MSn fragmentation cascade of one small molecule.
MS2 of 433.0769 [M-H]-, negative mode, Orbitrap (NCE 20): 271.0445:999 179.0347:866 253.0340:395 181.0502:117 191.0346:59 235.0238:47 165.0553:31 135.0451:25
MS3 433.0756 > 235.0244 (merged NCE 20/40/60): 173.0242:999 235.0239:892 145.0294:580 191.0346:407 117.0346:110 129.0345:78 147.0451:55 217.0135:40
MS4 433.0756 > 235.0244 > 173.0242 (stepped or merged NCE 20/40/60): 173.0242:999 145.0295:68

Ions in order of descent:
C20H17O11- -(C9H10O5)-> C11H7O6- -(CH2O3)-> C10H5O3-
Formula:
C20H18O11
Class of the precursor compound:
Phenylpropanoids and polyketides > Cinnamic acids and derivatives > Hydroxycinnamic acids and derivatives
What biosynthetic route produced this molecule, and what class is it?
Shikimates and Phenylpropanoids / Phenylpropanoids (C6-C3) / Cinnamic acids and derivatives
Proposed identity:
Fukinolic acid
Structural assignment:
C(=O)(O)C(O)(Cc1ccc(O)c(O)c1)C(OC(=O)C=Cc1ccc(O)c(O)c1)C(=O)O
Family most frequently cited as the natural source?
Ranunculaceae
